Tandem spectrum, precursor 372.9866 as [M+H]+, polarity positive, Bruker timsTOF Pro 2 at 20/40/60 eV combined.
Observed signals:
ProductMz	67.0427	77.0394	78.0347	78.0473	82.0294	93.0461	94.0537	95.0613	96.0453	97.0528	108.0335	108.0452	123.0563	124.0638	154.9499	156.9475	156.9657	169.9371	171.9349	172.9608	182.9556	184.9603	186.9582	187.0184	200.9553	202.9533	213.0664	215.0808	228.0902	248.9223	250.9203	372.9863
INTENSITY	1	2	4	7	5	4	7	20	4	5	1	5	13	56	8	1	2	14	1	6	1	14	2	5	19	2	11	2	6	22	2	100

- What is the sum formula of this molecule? C13H13BrN2O4S
- Proposed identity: 2-bromo-4-methoxy-N-(4-methoxypyridin-2-yl)benzene-1-sulfonamide
- Any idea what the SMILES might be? COc1ccnc(NS(=O)(=O)c2ccc(OC)cc2Br)c1
